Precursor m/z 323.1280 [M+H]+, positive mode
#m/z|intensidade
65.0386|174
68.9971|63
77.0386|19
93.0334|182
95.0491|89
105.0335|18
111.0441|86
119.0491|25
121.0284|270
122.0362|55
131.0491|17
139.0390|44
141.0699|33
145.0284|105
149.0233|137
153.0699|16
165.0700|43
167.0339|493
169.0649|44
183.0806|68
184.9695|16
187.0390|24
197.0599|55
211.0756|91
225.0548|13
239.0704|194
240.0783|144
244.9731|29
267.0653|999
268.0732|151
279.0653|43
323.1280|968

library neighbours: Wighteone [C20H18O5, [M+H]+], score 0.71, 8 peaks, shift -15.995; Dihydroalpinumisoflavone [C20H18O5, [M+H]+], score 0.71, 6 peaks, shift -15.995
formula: C20H18O4
fragments: 268.0732 C16H12O4+; 267.0653 C16H11O4+; 239.0704 C15H11O3+; 93.0334 C6H5O+; 65.0386 C5H5+
class: Flavones
smiles: CC(C)=CCc1cc2c(=O)cc(-c3ccc(O)cc3)oc2cc1O
name: Licoflavone A
instrument: Orbitrap ID-X
collision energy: stepped or merged NCE 20/45/60
